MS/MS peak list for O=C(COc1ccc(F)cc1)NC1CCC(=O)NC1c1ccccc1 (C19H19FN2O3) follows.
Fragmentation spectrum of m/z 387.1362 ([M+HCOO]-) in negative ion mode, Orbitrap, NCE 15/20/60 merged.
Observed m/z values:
44.9978 (rel. 175)
110.0407 (rel. 280)
111.0246 (rel. 786) "C6H4FO-"
150.0719 (rel. 72) "C9H9FN-"
168.0462 (rel. 741) "C8H7FNO2-"
283.1248 (rel. 30) "C17H16FN2O-"
341.1306 (rel. 999) "C19H18FN2O3-"
